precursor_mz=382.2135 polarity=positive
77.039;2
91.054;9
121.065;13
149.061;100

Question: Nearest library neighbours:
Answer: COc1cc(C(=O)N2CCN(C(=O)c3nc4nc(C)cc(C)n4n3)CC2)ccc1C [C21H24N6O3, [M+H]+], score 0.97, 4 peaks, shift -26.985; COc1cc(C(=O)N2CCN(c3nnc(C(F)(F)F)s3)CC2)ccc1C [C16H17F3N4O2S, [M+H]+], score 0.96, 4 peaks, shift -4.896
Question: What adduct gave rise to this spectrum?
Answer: [M+H]+
Question: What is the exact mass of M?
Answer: 381.2052
Question: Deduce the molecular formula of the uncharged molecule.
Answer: C22H27N3O3
Question: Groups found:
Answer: amide, methoxy, urea, benzene ring, piperazine
Question: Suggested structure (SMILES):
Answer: COc1cc(C(=O)N2CCN(C(=O)NCCc3ccccc3)CC2)ccc1C
Question: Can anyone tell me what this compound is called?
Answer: 4-(3-methoxy-4-methylbenzoyl)-N-(2-phenylethyl)piperazine-1-carboxamide
Question: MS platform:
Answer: Bruker timsTOF Pro 2
Question: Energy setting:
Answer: 40 eV
Question: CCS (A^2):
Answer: 187.0
